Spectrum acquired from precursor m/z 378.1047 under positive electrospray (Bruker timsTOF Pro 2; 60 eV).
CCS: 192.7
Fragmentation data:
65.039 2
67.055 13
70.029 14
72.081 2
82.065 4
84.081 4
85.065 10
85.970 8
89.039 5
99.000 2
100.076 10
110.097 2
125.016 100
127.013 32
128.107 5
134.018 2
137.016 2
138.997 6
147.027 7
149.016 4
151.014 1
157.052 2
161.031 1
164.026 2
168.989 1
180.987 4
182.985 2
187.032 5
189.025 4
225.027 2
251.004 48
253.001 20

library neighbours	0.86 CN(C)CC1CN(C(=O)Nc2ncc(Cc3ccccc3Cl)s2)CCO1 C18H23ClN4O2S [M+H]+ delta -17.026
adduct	[M+H]+
candidate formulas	C22H17FNO2P (-1.8 ppm), C18H20ClN3O2S (+2.5 ppm), C19H12F5N3 (+6.1 ppm); 125 CHNOPSFCl formulas within 10 ppm
formula	C18H20ClN3O2S
fragments	251.004 C11H8ClN2OS+, 125.016 C7H6Cl+, 85.065 C5H9O+, 70.029 C3H4NO+, 67.055 C5H7+
smiles	O=C(Nc1ncc(Cc2ccccc2Cl)s1)N1CCOC2(CCC2)C1
name	N-{5-[(2-chlorophenyl)methyl]-1,3-thiazol-2-yl}-5-oxa-8-azaspiro[3.5]nonane-8-carboxamide
